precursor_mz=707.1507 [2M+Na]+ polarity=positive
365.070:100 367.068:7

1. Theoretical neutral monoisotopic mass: 342.0805
2. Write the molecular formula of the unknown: C15H19ClN2O3S
3. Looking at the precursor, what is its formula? C30H38Cl2N4NaO6S2+
4. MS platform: Bruker timsTOF Pro 2
5. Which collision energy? 40 eV
6. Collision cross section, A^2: 251.8
